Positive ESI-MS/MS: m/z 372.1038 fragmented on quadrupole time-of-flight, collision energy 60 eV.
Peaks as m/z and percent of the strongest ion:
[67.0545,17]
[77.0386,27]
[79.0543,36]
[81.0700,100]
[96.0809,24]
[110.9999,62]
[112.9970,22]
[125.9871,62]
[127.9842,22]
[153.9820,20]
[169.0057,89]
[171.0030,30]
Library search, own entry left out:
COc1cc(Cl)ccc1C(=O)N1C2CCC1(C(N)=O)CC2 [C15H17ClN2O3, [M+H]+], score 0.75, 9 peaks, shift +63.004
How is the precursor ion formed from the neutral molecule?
[M+H]+
Neutral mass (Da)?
371.0958
Determine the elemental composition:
C17H22ClNO4S
State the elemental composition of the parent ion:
C17H23ClNO4S+
Which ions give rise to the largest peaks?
169.0057 C8H6ClO2+; 110.9999 C6H4Cl+; 81.0700 C6H9+
Compound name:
methyl 4-chloro-2-[(2-methyl-octahydro-1H-indol-1-yl)sulfonyl]benzoate
Write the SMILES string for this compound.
COC(=O)c1ccc(Cl)cc1S(=O)(=O)N1C(C)CC2CCCCC21
